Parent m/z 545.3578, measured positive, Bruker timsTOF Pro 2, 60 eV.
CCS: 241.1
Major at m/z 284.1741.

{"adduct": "[2M+Na]+", "formula": "C15H23N3O", "precursor_ion": "C30H46N6NaO2+", "fragments": "284.1741 C15H23N3NaO+"}
